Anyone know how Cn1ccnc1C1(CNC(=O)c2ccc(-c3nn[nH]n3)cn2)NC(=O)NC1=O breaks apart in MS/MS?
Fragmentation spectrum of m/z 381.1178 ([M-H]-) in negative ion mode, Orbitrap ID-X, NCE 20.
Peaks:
   ProductMz    INTENSITY
      41.998            9
     133.040           29
     163.062            6
     179.057           84
     282.099           10
     325.105          100
     353.111            9
     381.115           31
